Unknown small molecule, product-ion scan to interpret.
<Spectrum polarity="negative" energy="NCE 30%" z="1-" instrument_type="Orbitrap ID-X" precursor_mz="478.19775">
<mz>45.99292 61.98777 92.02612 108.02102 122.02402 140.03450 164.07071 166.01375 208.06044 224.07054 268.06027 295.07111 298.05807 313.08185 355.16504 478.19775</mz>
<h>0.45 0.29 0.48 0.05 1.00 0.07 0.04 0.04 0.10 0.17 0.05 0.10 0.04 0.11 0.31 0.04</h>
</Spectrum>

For [M-H]- the neutral molecule weighs 478.19775 + 1.0073 = 479.2050.
A 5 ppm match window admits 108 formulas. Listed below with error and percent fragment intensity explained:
C21H30ClN7O4 +0.5 ppm, 94%
C24H31F2N3O3S -0.8 ppm, 97%
C20H30N7O5P +0.9 ppm, 100%
C26H29N3O6 -1.3 ppm, 100%
C17H31FN7O6P -1.5 ppm, 94%
Result: C26H29N3O6 (-1.3 ppm, RDBE 14). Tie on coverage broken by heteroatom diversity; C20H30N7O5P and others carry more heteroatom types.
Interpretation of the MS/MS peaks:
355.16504 C20H23N2O4-, loss of C6H5NO2
313.08185 C16H13N2O5-, loss of C10H15NO
295.07111 C16H11N2O4-, loss of C10H17NO2
224.07054 C14H10NO2-, loss of C12H18N2O4
208.06044 C10H10NO4-, loss of C16H18N2O2
122.02402 C6H4NO2-, loss of C20H24N2O4
45.99292 NO2-, loss of C26H28N2O4
Fragment-to-structure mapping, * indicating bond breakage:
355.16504 *C1C(C(=O)OC)=C(C)NC(C)=C1C(=O)OCCN(C)Cc1ccccc1
313.08185 *C(=O)C1=C(C)NC(C)=C(C(=O)OC)C1c1cccc([N+](=O)[O-])c1
208.06044 *OC(=O)C1=C(C)NC(C)=C(C(=O)OC)C1*
122.02402 *c1cccc([N+](=O)[O-])c1
Class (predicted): Hydropyridines
Compound: Nicardipine. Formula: C26H29N3O6. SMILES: COC(=O)C1=C(C)NC(C)=C(C(=O)OCCN(C)Cc2ccccc2)C1c1cccc([N+](=O)[O-])c1.
